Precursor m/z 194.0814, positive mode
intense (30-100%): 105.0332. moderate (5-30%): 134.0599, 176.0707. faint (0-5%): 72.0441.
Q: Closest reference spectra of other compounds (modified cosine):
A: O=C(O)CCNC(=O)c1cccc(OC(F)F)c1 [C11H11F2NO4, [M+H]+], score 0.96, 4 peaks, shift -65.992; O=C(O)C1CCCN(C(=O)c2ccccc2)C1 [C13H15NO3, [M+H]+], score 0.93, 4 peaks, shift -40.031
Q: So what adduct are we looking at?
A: [M+H]+
Q: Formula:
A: C10H11NO3
Q: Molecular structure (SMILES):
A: C(=O)(O)CCNC(=O)c1ccccc1
Q: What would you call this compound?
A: Betamipron
Q: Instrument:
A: Orbitrap ID-X
Q: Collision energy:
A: NCE 20
